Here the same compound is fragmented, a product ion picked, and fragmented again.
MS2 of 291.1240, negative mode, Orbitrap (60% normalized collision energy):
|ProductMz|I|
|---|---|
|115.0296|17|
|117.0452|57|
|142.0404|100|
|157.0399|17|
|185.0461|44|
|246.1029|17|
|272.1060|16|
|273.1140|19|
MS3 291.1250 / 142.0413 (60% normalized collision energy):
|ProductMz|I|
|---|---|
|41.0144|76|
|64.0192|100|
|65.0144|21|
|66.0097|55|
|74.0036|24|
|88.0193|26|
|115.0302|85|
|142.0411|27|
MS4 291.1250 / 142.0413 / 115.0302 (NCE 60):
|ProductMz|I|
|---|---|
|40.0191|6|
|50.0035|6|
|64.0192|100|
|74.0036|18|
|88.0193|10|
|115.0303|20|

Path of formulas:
C17H15N4O-, minus C9H11NO gives C8H4N3-, minus CHN gives C7H3N2-
Q: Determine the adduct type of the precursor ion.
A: [M-H]-
Q: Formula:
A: C17H16N4O
Q: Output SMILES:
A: Cc1cc(C)cc(C(=O)Nc2ccccc2-c2ncn[nH]2)c1
